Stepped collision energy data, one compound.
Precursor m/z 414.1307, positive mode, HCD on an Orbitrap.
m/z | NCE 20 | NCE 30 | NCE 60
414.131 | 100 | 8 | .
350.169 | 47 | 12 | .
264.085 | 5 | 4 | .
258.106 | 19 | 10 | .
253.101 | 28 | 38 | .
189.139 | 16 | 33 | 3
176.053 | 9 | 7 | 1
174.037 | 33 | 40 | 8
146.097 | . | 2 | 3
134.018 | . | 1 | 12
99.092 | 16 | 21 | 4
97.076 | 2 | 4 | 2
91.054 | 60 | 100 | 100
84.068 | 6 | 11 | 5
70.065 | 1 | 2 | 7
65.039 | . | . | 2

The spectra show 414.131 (C21H24N3O2S2+) as the strongest signal at low energy, with 91.054 (C7H7+) taking its place at high energy.
ADDUCT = [M+H]+
FRAGMENTS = 258.106 C14H16N3S+, 174.037 C10H8NS+, 99.092 C5H11N2+, 91.054 C7H7+, 84.068 C4H8N2+
FORMULA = C21H23N3O2S2
SMILES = O=S(=O)(Cc1ccccc1)N1CCN(Cc2nc(-c3ccccc3)cs2)CC1
